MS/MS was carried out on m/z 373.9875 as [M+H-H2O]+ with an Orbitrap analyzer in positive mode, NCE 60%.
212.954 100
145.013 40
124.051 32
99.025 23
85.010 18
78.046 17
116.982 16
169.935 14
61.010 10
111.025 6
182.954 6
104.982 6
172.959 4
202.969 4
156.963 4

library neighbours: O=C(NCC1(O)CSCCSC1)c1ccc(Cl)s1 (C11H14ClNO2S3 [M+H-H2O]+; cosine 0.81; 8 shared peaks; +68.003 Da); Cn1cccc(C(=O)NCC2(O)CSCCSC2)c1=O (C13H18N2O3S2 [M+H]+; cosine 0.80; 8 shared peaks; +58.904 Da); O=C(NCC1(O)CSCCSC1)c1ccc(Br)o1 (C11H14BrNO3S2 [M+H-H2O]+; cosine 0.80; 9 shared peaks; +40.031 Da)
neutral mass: 390.9911
formula: C14H18BrNO3S2
rdbe: 6
smiles: COc1ccc(Br)c(C(=O)NCC2(O)CSCCSC2)c1
name: 2-Bromo-N-[(6-hydroxy-1,4-dithiepan-6-yl)methyl]-5-methoxybenzamide
